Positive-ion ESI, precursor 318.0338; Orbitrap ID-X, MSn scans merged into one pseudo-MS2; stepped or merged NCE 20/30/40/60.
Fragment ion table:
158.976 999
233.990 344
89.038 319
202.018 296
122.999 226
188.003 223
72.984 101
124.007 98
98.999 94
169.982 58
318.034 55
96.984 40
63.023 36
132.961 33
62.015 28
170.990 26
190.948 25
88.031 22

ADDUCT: [M+H]+
FORMULA: C11H13Cl2N5S
FRAGMENTS: 233.990 C9H10Cl2NS+, 158.976 C7H5Cl2+, 124.007 C7H5Cl+, 122.999 C7H4Cl+, 89.038 C7H5+
SMILES: Clc1cccc(Cl)c1CNCCSc1nnnn1C
NAME: N-(2,6-dichlorobenzyl)-2-[(1-methyl-1H-tetrazol-5-yl)sulfanyl]ethanamine
